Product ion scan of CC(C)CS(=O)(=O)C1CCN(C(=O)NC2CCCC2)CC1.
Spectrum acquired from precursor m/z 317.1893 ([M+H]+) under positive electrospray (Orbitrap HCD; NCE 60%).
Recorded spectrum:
42.034 <5%> "C2H4N+"
55.054 <17%> "C4H7+"
56.049 <28%> "C3H6N+"
57.070 <8%> "C4H9+"
67.054 <8%> "C5H7+"
69.070 <5%> "C5H9+"
84.081 <100%> "C5H10N+"
85.088 <2%> "C5H11N+"
123.047 <5%> "C4H11O2S+"
206.121 <5%> "C9H20NO2S+"
